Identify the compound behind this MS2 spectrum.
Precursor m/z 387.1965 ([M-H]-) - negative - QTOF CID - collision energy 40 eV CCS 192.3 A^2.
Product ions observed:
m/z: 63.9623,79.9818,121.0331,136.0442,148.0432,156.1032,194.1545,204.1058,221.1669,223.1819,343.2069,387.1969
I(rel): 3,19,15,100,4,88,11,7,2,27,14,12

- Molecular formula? C18H32N2O5S
- Which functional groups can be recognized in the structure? carboxylic acid; amide; sulfonamide; piperidine
- Propose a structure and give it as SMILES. CCCCS(=O)(=O)N1CCC(C(=O)NC2(C(=O)O)CCC(C)CC2)CC1
